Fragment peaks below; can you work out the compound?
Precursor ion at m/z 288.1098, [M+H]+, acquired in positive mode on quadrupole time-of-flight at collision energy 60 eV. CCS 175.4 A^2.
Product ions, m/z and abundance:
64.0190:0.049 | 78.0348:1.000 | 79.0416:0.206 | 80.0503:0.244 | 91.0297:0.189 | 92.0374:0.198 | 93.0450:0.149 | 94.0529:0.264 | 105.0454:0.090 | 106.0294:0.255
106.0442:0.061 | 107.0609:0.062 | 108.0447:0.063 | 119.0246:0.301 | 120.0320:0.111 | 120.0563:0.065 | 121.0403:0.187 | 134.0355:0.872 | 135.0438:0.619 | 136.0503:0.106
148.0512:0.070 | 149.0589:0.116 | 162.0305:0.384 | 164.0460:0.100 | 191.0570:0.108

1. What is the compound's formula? C13H13N5O3
2. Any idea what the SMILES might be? O=C(c1ccc2n[nH]c(=O)n2c1)N1CC(=O)N(C2CC2)C1
